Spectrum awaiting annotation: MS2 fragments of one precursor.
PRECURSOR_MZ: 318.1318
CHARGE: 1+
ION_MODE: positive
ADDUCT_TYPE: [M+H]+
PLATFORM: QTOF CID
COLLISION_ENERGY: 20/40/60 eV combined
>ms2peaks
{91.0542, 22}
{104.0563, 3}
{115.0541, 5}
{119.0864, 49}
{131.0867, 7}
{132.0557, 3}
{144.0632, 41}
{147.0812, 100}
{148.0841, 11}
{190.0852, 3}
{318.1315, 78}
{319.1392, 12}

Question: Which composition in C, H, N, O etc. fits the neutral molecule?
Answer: C15H18F3NO3
Question: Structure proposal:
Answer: Cc1cc2c(cc1C)OC(C(=O)NCCC(O)C(F)(F)F)C2
